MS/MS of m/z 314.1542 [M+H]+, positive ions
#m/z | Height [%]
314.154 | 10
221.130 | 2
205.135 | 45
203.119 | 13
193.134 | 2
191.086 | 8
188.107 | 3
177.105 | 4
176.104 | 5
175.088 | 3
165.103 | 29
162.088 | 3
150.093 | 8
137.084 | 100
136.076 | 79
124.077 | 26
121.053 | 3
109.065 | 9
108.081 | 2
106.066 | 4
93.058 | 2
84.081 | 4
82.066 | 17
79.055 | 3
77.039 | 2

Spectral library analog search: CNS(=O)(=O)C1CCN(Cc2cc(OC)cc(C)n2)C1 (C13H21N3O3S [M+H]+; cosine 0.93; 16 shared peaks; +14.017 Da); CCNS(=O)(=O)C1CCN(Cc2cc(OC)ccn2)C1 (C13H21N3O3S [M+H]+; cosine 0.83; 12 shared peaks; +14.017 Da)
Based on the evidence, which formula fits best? C14H23N3O3S
Q: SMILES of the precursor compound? CCNS(=O)(=O)C1CCN(Cc2cc(OC)cc(C)n2)C1
Which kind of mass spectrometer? Bruker timsTOF Pro 2
Collision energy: 40 eV
CCS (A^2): 168.1
